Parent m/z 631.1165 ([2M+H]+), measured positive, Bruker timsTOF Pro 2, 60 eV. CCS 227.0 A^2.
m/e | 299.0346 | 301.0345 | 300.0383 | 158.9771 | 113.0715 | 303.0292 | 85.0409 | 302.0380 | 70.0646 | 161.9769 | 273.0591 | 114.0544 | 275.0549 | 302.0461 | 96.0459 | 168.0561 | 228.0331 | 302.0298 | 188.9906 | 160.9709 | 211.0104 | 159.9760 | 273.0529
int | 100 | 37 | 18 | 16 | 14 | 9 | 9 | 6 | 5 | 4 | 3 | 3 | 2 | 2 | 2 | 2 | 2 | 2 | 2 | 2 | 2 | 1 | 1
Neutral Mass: 315.0541
Diagnostic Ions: 70.0646 = pyrrolinium (proline/pyrrolidine immonium)
Formula: C13H15Cl2N3O2
Rdbe: 7
Name: 3-[2-(2,3-dichlorophenyl)acetamido]pyrrolidine-1-carboxamide
Smiles: NC(=O)N1CCC(NC(=O)Cc2cccc(Cl)c2Cl)C1
